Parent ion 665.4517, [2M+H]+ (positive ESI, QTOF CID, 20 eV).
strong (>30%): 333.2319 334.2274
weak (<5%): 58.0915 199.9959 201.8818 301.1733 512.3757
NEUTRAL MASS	332.2212
FORMULA	C18H28N4O2
